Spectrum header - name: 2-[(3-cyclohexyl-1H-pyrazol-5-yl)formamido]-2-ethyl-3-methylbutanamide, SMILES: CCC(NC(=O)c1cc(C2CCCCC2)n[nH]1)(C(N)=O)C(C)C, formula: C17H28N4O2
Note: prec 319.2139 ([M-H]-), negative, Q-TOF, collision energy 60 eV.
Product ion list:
|| mass || I(rel) (%) || Ion ||
|| 243.1257 || 100 || C13H15N4O- ||
|| 174.1044 || 34 || C10H12N3- ||
|| 257.1412 || 29 || C14H17N4O- ||
|| 111.0201 || 11 ||  ||
|| 149.1084 || 10 || C9H13N2- ||
|| 65.0151 || 4 || C3HN2- ||
|| 125.0363 || 3 || C5H5N2O2- ||
|| 214.1353 || 2 || C13H16N3- ||
|| 126.0441 || 2 || C5H6N2O2- ||
Collision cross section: 189.2
